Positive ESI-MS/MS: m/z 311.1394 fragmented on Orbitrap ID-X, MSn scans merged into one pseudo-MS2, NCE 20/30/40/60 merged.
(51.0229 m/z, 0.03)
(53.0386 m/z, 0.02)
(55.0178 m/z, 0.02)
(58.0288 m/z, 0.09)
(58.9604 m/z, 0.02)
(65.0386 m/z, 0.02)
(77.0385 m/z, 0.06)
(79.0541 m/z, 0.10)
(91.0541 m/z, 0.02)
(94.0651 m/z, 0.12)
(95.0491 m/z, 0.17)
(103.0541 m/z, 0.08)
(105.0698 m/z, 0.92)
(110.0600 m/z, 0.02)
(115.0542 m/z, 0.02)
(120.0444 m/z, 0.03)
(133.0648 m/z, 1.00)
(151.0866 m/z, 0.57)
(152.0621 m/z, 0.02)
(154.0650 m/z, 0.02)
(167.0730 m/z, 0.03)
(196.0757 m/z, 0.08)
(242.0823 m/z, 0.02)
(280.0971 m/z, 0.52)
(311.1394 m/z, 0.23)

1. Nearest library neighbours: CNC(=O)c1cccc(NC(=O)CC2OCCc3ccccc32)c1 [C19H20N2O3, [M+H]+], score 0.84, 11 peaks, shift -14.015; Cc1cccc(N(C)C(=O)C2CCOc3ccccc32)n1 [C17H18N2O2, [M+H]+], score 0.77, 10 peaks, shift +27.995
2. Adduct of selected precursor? [M+H]+
3. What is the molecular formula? C18H18N2O3
4. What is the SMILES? N(C)C(=O)c1cccc(NC(=O)C2CCOc3ccccc32)c1
